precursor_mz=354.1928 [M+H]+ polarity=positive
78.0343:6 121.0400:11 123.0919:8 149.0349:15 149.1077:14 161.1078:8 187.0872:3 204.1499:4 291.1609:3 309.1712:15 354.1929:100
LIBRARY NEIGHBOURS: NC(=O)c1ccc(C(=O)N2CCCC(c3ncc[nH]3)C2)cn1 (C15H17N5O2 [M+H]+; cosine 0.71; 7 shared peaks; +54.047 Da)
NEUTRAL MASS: 353.1852
CANDIDATE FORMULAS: C19H23N5O2 (+1.0 ppm), C15H31NO6S (-4.8 ppm), C12H28N5O5P (+7.7 ppm); 34 CHNOPSFCl formulas within 10 ppm
FORMULA: C19H23N5O2
PRECURSOR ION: C19H24N5O2+
SMILES: NC(=O)c1ccc(C(=O)N2CCC(c3ncc4n3CCCC4)CC2)cn1
INSTRUMENT: Bruker timsTOF Pro 2
COLLISION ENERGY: 20/40/60 eV combined
CCS: 191.3
